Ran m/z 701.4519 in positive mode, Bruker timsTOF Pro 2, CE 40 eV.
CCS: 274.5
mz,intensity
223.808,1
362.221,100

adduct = [2M+Na]+
formula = C21H29N3O
fragments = 362.221 C21H29N3NaO+
